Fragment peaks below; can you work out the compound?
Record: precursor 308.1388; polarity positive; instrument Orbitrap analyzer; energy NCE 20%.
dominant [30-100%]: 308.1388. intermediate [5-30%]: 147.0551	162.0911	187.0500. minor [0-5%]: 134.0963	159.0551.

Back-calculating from [M+H]+, 308.1388 - 1.0073 yields a neutral mass of 307.1315 Da.
Accurate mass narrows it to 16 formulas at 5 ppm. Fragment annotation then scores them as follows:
C8H15F2N9O2 -0.5 ppm, 43%
C18H17N3O2 -1.8 ppm, 100%
C9H19FN7O2P -2.2 ppm, 37%
C10H19ClFN7O -2.7 ppm, 24%
C11H14FN9O +3.2 ppm, 82%
m/z 187.0500: C10H7N2O2+ (C18H17N3O2); unassigned (C11H14FN9O).
C18H17N3O2 accounts for the largest share of fragment intensity and is selected (-1.8 ppm, RDBE 12).
Annotated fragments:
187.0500 C10H7N2O2+, loss of C8H11N
162.0911 C10H12NO+, loss of C8H6N2O
147.0551 C8H7N2O+, loss of C10H11NO
Fragmentation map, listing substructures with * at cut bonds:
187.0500 *C(=O)Cn1cnc2ccccc2c1=O
162.0911 *CC(=O)Nc1cc(C)ccc1C
147.0551 *n1cnc2ccccc2c1=O
Result: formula C18H17N3O2, SMILES c1c(C)ccc(C)c1NC(=O)Cn1cnc2ccccc2c1=O
